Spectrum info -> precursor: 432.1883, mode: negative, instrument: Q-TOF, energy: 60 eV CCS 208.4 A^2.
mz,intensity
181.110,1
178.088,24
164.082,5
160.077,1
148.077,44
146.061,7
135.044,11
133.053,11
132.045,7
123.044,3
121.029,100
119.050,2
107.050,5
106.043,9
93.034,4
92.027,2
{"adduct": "[M+HCOO]-", "candidate_formulas": "C19H25N5O4 (-1.4 ppm), C20H23F2N5O (+7.8 ppm), C17H22FN9O (-7.8 ppm); 68 CHNOPSFCl formulas within 10 ppm", "formula": "C19H25N5O4", "precursor_ion": "C20H26N5O6-", "smiles": "COCc1nc2n(n1)CC(NC(=O)N1CCOC(c3cccc(O)c3)C1)CC2"}
